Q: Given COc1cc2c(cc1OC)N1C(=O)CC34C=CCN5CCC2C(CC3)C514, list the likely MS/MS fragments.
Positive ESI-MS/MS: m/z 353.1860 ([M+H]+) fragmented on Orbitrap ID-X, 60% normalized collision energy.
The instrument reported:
106.065,0.14 <C7H8N+>;117.057,0.37 <C8H7N+>;118.065,0.44;119.073,0.11;120.081,0.36;130.065,0.13;132.081,1.00;133.088,0.16;146.096,0.14;148.112,0.46;158.096,0.37 <C11H12N+>;160.076,0.31 <C10H10NO+>;161.083,0.32 <C10H11NO+>;166.086,0.11;190.086,0.34;192.102,0.28;266.118,0.40 <C17H16NO2+>;325.155,0.12 <C19H21N2O3+>;337.155,0.27 <C20H21N2O3+>;353.186,0.26 <C21H25N2O3+>
